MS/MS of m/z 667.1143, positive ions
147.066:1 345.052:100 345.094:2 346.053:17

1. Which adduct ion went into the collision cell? [2M+Na]+
2. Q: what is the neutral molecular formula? C14H14N2O5S
3. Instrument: Bruker timsTOF Pro 2
4. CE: stepped 20/40/60 eV
5. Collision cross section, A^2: 238.9
